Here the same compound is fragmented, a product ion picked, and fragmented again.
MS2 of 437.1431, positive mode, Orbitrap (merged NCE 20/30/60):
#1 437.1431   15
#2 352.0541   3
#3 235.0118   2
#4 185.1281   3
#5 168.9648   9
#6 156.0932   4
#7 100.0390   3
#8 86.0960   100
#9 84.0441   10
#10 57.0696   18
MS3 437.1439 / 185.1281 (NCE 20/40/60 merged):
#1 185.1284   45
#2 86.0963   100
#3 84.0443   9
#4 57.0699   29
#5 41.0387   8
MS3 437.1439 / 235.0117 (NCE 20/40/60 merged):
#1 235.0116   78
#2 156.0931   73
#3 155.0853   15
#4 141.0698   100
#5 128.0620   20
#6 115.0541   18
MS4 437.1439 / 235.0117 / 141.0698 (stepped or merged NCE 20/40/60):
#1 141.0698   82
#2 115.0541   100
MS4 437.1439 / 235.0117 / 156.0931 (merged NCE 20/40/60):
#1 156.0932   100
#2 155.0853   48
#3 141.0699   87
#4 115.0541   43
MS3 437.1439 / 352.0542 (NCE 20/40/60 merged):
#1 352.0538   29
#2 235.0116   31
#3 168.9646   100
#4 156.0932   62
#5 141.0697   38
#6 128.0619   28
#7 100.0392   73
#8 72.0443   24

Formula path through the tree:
C21H30BrN2O3+, minus C12H13BrO gives C9H17N2O2+
C21H30BrN2O3+, minus C9H18N2O3 gives C12H12Br+, minus CH3Br gives C11H9+
C21H30BrN2O3+, minus C9H18N2O3 gives C12H12Br+, minus Br gives C12H12+
C21H30BrN2O3+, minus C5H11N gives C16H19BrNO3+
adduct: [M+H]+
formula: C21H29BrN2O3
smiles: CC(C)CN1CC(C(=O)NCC2(c3ccc(Br)cc3)CCOCC2)CC1=O
